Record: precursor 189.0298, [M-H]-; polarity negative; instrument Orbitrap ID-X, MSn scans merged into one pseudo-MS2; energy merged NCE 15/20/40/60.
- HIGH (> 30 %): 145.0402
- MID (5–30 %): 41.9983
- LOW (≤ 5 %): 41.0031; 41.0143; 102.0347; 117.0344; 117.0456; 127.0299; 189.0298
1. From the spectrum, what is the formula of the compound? C9H6N2O3
2. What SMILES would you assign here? c1cccc2c(C(=O)O)n[nH]c(=O)c12
